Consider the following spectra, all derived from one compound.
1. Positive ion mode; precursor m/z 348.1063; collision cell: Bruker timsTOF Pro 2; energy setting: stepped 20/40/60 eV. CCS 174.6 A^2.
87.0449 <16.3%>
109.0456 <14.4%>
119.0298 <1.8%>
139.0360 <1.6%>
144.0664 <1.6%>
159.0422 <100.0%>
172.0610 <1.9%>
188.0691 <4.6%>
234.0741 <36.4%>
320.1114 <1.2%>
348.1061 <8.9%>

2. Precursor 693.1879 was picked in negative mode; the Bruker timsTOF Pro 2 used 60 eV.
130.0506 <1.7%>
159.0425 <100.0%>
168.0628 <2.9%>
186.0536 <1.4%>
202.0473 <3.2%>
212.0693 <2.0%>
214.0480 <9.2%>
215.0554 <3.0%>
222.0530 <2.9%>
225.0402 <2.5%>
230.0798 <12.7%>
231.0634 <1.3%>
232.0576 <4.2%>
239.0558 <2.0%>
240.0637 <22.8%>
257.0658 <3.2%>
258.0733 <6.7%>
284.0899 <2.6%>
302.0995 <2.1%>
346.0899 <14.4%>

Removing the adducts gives 347.0990 from 348.1063 as [M+H]+, 347.0976 from 693.1879 as [2M-H]-.
FORMULA: C15H16F3NO5
FRAGMENTS: from the [M+H]+ precursor, 234.0741 C10H11F3NO2+; 188.0691 C9H9F3N+; 159.0422 C8H6F3+; 87.0449 C4H7O2+
SMILES: O=C(O)CN(Cc1ccc(C(F)(F)F)cc1)C(=O)C1COCCO1
